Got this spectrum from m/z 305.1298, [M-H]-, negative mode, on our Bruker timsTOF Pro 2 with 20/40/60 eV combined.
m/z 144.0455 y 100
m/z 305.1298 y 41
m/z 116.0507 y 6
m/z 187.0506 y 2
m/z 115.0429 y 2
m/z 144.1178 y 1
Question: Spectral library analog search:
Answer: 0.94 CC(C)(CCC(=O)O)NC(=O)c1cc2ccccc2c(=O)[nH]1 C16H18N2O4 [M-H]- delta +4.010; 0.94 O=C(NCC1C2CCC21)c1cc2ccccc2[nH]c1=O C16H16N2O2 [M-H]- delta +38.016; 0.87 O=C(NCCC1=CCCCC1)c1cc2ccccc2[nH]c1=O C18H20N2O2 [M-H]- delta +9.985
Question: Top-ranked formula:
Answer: C19H18N2O2
Question: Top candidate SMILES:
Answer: CC(CNC(=O)c1cc2ccccc2c(=O)[nH]1)c1ccccc1
